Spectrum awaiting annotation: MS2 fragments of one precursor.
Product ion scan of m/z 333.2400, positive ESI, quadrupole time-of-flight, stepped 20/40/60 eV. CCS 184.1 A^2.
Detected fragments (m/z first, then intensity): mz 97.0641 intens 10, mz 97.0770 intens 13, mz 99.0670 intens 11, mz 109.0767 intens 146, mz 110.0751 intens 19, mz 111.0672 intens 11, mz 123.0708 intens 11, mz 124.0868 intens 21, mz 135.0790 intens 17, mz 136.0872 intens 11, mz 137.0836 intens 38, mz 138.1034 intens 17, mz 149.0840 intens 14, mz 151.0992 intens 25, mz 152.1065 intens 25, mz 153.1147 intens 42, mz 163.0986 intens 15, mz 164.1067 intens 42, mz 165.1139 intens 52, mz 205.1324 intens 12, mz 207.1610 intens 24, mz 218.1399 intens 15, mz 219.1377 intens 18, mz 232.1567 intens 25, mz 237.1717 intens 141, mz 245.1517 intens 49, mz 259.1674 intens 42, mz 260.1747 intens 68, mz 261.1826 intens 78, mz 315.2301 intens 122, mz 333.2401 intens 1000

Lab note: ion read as [M+H]+, so M = 333.2400 - 1.0073 = 332.2327 Da.
Within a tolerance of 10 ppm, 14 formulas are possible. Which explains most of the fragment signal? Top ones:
C17H28N6O +0.8 ppm, 97%
C14H29FN6O2 -2.6 ppm, 47%
C15H33N4O2P -4.2 ppm, 64%
C16H32N2O5 +4.8 ppm, 63%
Best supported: C17H28N6O, mass error +0.8 ppm, RDBE 7.
Can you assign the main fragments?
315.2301 C17H27N6+, loss of water (H2O)
261.1826 C13H21N6+, loss of C4H8O
245.1517 C12H17N6+, loss of C5H12O
237.1717 C12H21N4O+, loss of C5H8N2
165.1139 C8H13N4+, loss of C9H16N2O
153.1147 C7H13N4+, loss of C10H16N2O
109.0767 C6H9N2+, loss of C11H20N4O
Structural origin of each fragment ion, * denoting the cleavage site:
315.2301 *C(C)(C)CN(CC(*)(C)C)c1nnc(Cn2nc(C)cc2C)n1C
237.1717 *Cc1nnc(N2CC(C)(C)OC(C)(C)C2)n1C
109.0767 *Cn1nc(C)cc1C
Record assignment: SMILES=Cc1cc(C)n(Cc2nnc(N3CC(C)(C)OC(C)(C)C3)n2C)n1; formula=C17H28N6O
